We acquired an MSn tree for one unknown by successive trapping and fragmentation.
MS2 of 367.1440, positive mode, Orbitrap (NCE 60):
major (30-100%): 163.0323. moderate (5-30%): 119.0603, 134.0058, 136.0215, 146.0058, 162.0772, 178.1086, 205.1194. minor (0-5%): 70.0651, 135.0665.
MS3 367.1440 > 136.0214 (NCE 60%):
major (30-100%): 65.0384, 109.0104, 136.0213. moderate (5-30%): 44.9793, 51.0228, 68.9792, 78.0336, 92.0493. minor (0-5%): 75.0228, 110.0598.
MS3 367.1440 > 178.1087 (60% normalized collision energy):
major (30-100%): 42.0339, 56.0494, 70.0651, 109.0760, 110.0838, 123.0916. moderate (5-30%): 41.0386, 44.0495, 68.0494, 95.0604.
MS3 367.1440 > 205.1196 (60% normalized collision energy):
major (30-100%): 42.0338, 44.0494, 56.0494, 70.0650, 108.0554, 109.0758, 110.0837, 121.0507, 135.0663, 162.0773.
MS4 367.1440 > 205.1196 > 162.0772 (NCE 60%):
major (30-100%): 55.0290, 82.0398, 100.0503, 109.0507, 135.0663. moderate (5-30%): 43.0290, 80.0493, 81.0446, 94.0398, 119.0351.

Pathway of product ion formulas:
C17H19N8S+ -(C9H7N3S)-> C8H12N5+
C17H19N8S+ -(C8H6N2S)-> C9H13N6+ -(C2H5N)-> C7H8N5+
Q: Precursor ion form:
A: [M+H]+
Q: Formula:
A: C17H18N8S
Q: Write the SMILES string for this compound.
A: c1csc(-c2[nH]ncc2CN2CCN(c3cnn4cnnc4c3)CC2)c1
Q: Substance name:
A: 1-{[3-(THIOPHEN-2-YL)-1H-PYRAZOL-4-YL]METHYL}-4-{[1,2,4]TRIAZOLO[4,3-B]PYRIDAZIN-7-YL}PIPERAZINE
